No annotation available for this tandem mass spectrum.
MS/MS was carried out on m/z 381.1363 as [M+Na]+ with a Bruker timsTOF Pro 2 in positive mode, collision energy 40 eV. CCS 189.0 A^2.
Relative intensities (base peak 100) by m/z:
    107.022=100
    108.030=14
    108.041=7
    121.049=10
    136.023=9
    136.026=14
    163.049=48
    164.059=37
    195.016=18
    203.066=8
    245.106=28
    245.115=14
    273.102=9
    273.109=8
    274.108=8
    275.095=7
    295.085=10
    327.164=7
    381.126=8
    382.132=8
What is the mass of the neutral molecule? 358.1463. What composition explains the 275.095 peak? C13H15N4OS+. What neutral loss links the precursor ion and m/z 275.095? C5H7NaO. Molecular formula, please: C18H22N4O2S. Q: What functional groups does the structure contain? amide, urea, thioether, benzene ring, imidazole. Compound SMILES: CC(Sc1nccn1-c1ccccc1C(C)C)C(=O)N1CCNC1=O.
